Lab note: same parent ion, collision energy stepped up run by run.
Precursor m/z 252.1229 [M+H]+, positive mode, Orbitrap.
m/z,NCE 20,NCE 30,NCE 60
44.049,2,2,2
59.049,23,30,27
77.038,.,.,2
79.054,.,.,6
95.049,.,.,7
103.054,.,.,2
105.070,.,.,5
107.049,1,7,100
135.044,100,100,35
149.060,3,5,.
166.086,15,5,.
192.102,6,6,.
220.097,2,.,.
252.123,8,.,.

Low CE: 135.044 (C8H7O2+) most intense. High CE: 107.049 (C7H7O+) most intense.
fragments	166.086 C9H12NO2+; 135.044 C8H7O2+; 107.049 C7H7O+; 59.049 C3H7O+
formula	C13H17NO4
smiles	COC(C)C(=O)N(C)Cc1ccc(C(=O)O)cc1
